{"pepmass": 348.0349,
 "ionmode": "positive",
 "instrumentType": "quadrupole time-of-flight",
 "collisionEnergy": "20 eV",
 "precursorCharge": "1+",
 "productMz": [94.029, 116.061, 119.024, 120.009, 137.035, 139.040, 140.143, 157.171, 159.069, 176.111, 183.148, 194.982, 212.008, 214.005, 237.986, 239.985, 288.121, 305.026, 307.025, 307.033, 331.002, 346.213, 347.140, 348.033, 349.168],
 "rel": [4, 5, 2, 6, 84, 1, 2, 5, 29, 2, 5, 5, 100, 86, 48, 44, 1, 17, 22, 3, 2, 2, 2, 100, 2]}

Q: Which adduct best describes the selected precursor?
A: [M+H]+
Q: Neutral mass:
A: 347.0269
Q: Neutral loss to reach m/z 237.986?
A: C5H6N2O
Q: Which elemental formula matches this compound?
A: C15H14BrN3O2
Q: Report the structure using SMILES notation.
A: NC(=O)c1c[nH]c(C(=O)N2CCc3c(Br)cccc3C2)c1
